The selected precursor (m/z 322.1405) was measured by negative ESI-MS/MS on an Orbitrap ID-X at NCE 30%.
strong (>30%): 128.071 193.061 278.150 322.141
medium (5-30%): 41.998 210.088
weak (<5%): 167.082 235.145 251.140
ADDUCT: [M-H]-
FORMULA: C15H21N3O5
NEUTRAL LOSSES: CO2 (carbon dioxide) to 278.150
DIAGNOSTIC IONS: 41.998 = cyanate
GROUPS: carboxylic acid, amide, imide, urea, pyrrolidine
SMILES: CC1(C(=O)O)CCN(C(=O)C2CCC3(CC2)NC(=O)NC3=O)C1
